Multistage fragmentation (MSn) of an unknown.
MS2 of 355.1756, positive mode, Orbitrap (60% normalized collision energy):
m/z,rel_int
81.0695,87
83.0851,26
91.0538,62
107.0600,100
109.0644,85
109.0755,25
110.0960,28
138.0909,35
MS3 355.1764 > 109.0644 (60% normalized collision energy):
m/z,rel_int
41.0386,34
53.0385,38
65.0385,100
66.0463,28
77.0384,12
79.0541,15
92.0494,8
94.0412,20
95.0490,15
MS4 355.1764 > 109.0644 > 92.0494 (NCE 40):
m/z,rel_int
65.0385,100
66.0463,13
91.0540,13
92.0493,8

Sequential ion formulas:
C19H23N4O3+ -(C12H14N4O2)-> C7H9O+
Adduct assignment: [M+H]+. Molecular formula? C19H22N4O3. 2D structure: c1cc(NC(=O)c2cnoc2C)ccc1NC(=O)C1CC12CCNCC2.
